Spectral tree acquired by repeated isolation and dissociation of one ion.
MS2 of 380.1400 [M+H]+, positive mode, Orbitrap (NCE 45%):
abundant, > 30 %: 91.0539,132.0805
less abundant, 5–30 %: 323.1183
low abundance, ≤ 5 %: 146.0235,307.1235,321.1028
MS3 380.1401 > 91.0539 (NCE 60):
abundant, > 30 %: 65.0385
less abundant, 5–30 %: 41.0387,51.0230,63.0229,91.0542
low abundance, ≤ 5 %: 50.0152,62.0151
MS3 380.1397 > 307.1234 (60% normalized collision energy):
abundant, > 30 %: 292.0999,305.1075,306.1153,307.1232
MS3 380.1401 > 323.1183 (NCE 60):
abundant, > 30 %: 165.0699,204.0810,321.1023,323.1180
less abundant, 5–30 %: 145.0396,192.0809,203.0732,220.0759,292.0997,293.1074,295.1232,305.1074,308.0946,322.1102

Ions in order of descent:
C24H18N3O2+ -(C2H3NO2)-> C22H15N2+
C24H18N3O2+ -(C2H3NO)-> C22H15N2O+
Formula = C24H17N3O2
Class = Organoheterocyclic compounds > Pyrimidodiazepines
Smiles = CN1C(=O)c2ccccc2-n2c(nc3ccccc3c2=O)C1=Cc1ccccc1
Name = Benzomalvin B
Main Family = Trichocomaceae
